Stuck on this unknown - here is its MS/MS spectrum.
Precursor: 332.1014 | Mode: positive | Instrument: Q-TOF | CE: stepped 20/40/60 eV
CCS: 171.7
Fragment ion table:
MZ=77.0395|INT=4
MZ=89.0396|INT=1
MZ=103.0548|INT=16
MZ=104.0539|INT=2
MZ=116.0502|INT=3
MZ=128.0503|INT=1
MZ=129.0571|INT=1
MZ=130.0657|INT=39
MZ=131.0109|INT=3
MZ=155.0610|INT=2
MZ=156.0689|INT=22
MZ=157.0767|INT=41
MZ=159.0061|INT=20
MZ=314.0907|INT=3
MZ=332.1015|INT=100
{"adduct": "[M+H]+", "formula": "C17H12F3N3O", "smiles": "O=C(NCc1ccccc1-n1ccnc1)c1c(F)cc(F)cc1F"}
